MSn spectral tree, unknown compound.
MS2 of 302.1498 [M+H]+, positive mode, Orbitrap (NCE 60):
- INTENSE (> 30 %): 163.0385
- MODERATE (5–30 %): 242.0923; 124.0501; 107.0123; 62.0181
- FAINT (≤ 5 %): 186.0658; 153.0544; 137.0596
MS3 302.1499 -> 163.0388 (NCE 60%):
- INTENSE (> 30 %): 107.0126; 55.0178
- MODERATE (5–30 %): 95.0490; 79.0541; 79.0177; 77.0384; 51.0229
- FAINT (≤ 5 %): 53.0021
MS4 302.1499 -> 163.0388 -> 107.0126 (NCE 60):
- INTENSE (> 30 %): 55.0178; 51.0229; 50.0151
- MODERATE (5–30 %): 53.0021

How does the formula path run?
C16H20N3O3+ -(C7H13N3)-> C9H7O3+ -(C3H4O)-> C6H3O2+
Formula	C16H19N3O3
Smiles	Cc1cc(NC(=O)c2ccc3c(c2)OCCO3)n(C(C)C)n1
